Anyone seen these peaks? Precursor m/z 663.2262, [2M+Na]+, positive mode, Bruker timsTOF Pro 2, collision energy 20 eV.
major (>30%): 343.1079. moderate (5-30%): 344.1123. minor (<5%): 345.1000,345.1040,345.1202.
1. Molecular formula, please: C16H20N2O3S
